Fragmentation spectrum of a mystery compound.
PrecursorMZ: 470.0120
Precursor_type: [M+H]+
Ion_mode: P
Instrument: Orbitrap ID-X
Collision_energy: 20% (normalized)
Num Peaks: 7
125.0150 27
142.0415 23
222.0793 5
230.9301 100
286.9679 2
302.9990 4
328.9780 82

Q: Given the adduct [M+H]+, what is the neutral mass? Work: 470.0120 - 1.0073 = 469.0047 Da.
The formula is C18H17ClIN3O2 (-1.4 ppm, RDBE 11).
Breaking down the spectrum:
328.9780 C11H10IN2O2+, loss of C7H8ClN
302.9990 C10H12IN2O+, loss of C8H6ClNO
230.9301 C7H4IO+, loss of C11H14ClN3O
222.0793 C11H13ClN3+, loss of C7H5IO2
142.0415 C7H9ClN+, loss of C11H9IN2O2
125.0150 C7H6Cl+, loss of C11H12IN3O2; chlorobenzyl
Candidate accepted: O=C(NN=C(C)CC(=O)NCc1ccc(Cl)cc1)c1cccc(I)c1, C18H17ClIN3O2.
